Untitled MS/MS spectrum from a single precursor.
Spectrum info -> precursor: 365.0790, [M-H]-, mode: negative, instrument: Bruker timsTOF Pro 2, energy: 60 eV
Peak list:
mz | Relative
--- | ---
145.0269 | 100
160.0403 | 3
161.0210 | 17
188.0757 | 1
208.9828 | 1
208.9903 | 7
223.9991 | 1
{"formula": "C14H17F3N2O4S", "name": "2-{4-[4-(trifluoromethyl)benzenesulfonyl]piperazin-1-yl}propanoic acid", "smiles": "CC(C(=O)O)N1CCN(S(=O)(=O)c2ccc(C(F)(F)F)cc2)CC1"}
